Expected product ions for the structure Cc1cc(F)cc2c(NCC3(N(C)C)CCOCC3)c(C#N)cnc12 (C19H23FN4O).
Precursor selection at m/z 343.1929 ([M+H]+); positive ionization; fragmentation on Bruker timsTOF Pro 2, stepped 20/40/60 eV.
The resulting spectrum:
97.0650: 45 "C6H9O+"
128.1074: 47 "C7H14NO+"
142.1234: 100 "C8H16NO+"
202.0780: 34 "C11H9FN3+"
216.0915: 14
268.1230: 12
298.1367: 60 "C17H17FN3O+"
343.1933: 35 "C19H24FN4O+"
Ion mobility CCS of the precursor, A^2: 181.4
